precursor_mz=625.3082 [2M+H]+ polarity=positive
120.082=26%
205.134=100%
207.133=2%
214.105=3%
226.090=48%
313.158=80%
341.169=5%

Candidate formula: C15H24N2O3S. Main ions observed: 313.158 C15H25N2O3S+; 226.090 C11H16NO2S+; 205.134 C12H17N2O+; 120.082 C8H10N+. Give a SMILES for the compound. CCCNC(=O)CNc1cccc(CS(=O)(=O)C(C)C)c1. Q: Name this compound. 2-({3-[(propane-2-sulfonyl)methyl]phenyl}amino)-N-propylacetamide. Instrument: Bruker timsTOF Pro 2. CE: 40 eV. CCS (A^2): 243.1.
